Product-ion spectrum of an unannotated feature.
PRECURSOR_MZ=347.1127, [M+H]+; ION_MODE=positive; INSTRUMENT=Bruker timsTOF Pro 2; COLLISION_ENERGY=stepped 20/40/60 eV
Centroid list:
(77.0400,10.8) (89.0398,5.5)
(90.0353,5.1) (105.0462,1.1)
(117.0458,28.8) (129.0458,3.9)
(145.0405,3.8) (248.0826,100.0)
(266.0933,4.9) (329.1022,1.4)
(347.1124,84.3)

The [M+H]+ assignment implies a neutral mass of 347.1127 - 1.0073 = 346.1054 Da.
formula_candidates=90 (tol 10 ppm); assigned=C17H13F3N4O; error=+3.7 ppm; rdbe=12
Assigned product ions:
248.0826 C15H10N3O+, loss of C2H4F3N
90.0353 C3H5FNO+, loss of C14H9F2N3
Product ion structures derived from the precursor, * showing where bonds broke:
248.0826 *C(=O)c1nc(-c2ccccc2)n(-c2ccccc2)n1
Taken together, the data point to O=C(NCC(F)(F)F)c1nc(-c2ccccc2)n(-c2ccccc2)n1 (C17H13F3N4O).
